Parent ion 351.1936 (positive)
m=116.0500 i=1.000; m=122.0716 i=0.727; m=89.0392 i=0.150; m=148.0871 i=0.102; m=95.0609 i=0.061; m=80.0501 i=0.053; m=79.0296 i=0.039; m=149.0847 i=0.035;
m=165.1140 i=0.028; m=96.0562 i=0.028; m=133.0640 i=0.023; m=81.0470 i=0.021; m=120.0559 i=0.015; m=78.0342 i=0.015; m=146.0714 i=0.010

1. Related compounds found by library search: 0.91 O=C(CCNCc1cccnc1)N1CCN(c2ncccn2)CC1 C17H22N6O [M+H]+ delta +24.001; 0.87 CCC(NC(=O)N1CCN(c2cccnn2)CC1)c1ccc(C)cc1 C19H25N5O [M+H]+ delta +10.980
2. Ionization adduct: [M+H]+
3. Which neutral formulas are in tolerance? C21H25F3O (+1.6 ppm), C19H22N6O (+2.3 ppm), C17H27N4O2P (-2.4 ppm); 41 CHNOPSFCl formulas within 10 ppm
4. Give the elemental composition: C19H22N6O
5. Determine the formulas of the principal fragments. 148.0871 C8H10N3+, 122.0716 C6H8N3+, 116.0500 C8H6N+, 95.0609 C5H7N2+, 89.0392 C7H5+
6. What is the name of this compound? 4-[({3-oxo-3-[4-(pyrimidin-2-yl)piperazin-1-yl]propyl}amino)methyl]benzonitrile
7. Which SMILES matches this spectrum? N#Cc1ccc(CNCCC(=O)N2CCN(c3ncccn3)CC2)cc1
8. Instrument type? Bruker timsTOF Pro 2
9. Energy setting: 60 eV
10. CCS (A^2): 197.3
